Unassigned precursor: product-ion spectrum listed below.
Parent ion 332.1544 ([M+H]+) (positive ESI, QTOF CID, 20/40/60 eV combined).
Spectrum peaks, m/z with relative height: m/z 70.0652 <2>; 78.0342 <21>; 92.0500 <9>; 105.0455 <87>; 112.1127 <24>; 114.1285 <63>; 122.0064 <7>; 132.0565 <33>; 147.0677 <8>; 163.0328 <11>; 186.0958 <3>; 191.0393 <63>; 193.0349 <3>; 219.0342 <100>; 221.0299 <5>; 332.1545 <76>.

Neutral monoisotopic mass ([M+H]+): 332.1544 - 1.0073 = 331.1471 Da
Mass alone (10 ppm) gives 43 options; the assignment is C16H21N5OS, error +1.3 ppm, RDBE 9.
Which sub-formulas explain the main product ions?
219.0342 C9H7N4OS+, loss of C7H15N
191.0393 C8H7N4S+, loss of C8H15NO
147.0677 C7H7N4+, loss of C9H15NOS
114.1285 C7H16N+, loss of C9H6N4OS
112.1127 C7H14N+, loss of C9H8N4OS
92.0500 C6H6N+, loss of C10H16N4OS
78.0342 C5H4N+, loss of C11H18N4OS
Fragmentation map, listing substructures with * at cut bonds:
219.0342 *C(=O)CSc1n[nH]c(-c2ccccn2)n1
191.0393 *CSc1n[nH]c(-c2ccccn2)n1
147.0677 *c1n[nH]c(-c2ccccn2)n1
114.1285 *N1C(C)CCCC1C
The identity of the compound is CC1CCCC(C)N1C(=O)CSc1n[nH]c(-c2ccccn2)n1, formula C16H21N5OS.
